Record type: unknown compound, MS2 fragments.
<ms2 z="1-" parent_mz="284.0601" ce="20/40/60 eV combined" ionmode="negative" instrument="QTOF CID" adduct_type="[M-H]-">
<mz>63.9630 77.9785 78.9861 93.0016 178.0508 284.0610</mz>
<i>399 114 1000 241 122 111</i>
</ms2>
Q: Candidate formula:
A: C12H15NO5S
Q: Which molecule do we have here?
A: methyl 4-[(2-methanesulfonylethyl)carbamoyl]benzoate
Q: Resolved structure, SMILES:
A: COC(=O)c1ccc(C(=O)NCCS(C)(=O)=O)cc1
